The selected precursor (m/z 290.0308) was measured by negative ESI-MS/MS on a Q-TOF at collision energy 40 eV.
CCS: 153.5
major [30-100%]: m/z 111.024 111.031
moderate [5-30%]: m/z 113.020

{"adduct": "[M-H]-", "neutral_mass": "291.0377", "candidate_formulas": "C11H11F2NO4S (+1.3 ppm), C14H13NO2S2 (-2.4 ppm), C8H10ClN5O5 (+3.5 ppm), C7H11F2NO9 (-7.3 ppm); 53 CHNOPSFCl formulas within 10 ppm", "formula": "C11H11F2NO4S", "fragments": "113.020 C6H3F2-", "smiles": "O=C(O)C1CCCN1S(=O)(=O)c1c(F)cccc1F"}
